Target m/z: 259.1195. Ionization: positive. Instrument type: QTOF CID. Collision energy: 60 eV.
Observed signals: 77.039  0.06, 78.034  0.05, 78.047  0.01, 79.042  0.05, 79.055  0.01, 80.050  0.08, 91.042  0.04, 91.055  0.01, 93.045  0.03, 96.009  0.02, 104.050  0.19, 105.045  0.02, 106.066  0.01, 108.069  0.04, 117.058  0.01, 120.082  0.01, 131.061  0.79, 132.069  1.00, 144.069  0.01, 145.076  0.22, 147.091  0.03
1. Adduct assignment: [M+H]+
2. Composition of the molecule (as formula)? C13H14N4O2
3. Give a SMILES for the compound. c1(C)ccnc(C(NC(=O)c2ccon2)C2CC2)n1
